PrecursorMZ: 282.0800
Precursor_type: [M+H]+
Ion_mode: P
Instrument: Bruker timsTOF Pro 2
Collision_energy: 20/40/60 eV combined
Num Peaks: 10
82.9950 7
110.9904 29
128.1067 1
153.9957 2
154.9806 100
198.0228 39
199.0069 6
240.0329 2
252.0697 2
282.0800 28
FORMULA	C13H15NO4S
SMILES	O=C(O)c1ccc(C(=O)N2CCOCC2C2CC2)s1
